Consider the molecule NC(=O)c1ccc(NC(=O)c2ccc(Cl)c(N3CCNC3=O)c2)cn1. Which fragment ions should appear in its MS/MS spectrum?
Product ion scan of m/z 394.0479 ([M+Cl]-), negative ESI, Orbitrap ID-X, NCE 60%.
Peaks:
**HIGH, >30%** 41.9981 [CNO-]	61.9879	119.0246 [C6H3N2O-]
**MID, 5-30%** 93.0455 [C5H5N2-]	152.0266 [C8H7ClN-]	159.0559 [C9H7N2O-]	272.0595 [C14H11ClN3O-]	315.0664 [C15H12ClN4O2-]
